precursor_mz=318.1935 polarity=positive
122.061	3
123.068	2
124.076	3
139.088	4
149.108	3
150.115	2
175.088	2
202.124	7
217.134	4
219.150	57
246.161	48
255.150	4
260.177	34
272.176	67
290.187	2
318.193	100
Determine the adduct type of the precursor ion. [M+H]+. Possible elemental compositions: C13H24FN5O3 (-0.3 ppm), C14H28N3O3P (-1.9 ppm), C16H23N5O2 (+3.3 ppm), C16H31NOS2 (+4.8 ppm); 16 CHNOPSFCl formulas within 10 ppm. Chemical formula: C16H23N5O2. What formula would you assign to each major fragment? 219.150 C13H19N2O+, 217.134 C13H17N2O+, 202.124 C13H16NO+, 149.108 C9H13N2+, 139.088 C7H11N2O+. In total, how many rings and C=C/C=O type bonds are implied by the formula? 8. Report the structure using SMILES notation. c1cnc(CNC2CCCCC2n2cc(CO)nn2)cc1OC. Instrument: Bruker timsTOF Pro 2. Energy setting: 20 eV. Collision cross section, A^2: 175.5.
